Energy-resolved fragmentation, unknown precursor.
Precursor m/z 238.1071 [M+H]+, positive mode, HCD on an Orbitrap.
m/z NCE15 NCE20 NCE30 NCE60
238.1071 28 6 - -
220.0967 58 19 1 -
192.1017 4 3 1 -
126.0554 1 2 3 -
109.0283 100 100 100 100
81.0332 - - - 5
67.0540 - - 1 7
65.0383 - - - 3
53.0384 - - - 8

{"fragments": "220.0967 C12H14NO3+; 109.0283 C6H5O2+", "formula": "C12H15NO4", "smiles": "OC(=O)C1CCC(NC(=O)c2occc2C)C1"}
